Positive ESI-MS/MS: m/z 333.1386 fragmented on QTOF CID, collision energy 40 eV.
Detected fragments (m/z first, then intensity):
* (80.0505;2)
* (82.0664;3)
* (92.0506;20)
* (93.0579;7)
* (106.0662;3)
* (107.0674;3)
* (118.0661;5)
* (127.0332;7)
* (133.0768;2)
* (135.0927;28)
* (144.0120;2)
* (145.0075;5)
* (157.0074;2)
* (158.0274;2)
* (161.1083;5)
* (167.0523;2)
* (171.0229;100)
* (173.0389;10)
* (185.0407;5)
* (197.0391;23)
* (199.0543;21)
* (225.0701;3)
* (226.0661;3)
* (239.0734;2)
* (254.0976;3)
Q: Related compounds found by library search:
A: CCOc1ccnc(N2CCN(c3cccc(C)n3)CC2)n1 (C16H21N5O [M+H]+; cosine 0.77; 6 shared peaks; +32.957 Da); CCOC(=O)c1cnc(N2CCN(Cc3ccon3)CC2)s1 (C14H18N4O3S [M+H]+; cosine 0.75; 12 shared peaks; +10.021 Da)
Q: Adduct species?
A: [M+H]+
Q: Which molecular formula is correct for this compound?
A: C16H20N4O2S
Q: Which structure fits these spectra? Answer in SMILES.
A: c1cccc(CN2CCN(c3ncc(C(=O)OCC)s3)CC2)n1
